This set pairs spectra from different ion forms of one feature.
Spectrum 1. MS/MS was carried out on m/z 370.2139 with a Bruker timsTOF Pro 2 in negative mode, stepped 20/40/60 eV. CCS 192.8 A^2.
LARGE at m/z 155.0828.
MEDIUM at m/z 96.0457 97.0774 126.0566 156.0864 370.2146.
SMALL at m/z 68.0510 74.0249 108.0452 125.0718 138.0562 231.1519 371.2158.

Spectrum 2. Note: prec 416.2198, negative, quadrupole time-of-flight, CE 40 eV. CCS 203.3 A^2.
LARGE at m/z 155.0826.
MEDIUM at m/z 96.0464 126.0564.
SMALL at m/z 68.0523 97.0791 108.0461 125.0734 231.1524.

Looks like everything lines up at 371.2212 from 370.2139 as [M-H]-; 371.2216 from 416.2198 as [M+HCOO]- neutral.
Formula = C21H29N3O3
Fragments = from the [M+HCOO]- precursor, 155.0826 C7H11N2O2-, 126.0564 C6H8NO2-, 108.0461 C6H6NO-, 97.0791 C5H9N2-, 96.0464 C5H6NO-
Smiles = O=C1COC2(CCN(C(=O)NCC3(Cc4ccccc4)CCCC3)CC2)N1
Name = N-[(1-benzylcyclopentyl)methyl]-3-oxo-1-oxa-4,8-diazaspiro[4.5]decane-8-carboxamide
